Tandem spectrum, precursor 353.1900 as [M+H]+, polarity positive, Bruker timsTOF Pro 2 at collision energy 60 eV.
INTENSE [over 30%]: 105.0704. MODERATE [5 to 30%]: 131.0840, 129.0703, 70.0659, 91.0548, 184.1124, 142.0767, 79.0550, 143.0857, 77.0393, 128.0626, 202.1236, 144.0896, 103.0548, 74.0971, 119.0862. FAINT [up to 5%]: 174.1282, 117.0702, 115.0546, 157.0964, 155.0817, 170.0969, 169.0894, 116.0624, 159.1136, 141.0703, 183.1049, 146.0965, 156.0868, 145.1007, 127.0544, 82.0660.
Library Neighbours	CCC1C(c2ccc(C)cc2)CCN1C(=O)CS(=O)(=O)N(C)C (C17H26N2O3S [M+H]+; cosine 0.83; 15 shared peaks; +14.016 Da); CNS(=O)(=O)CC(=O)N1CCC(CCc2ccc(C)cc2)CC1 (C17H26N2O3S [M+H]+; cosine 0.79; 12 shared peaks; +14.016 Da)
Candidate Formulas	C18H28N2O3S (+1.9 ppm), C17H30ClFO4 (+3.0 ppm), C17H33ClO3S (-3.3 ppm), C18H28F4S (-5.9 ppm), C13H26F2N6OS (-8.4 ppm); 46 CHNOPSFCl formulas within 10 ppm
Formula	C18H28N2O3S
Precursor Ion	C18H29N2O3S+
Diagnostic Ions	91.0548 = benzyl/tropylium, 77.0393 = phenyl, 70.0659 = pyrrolinium (proline/pyrrolidine immonium)
Smiles	CCN(CC)S(=O)(=O)CC(=O)N1CCCC1Cc1ccc(C)cc1
Name	N,N-diethyl-2-{2-[(4-methylphenyl)methyl]pyrrolidin-1-yl}-2-oxoethane-1-sulfonamide
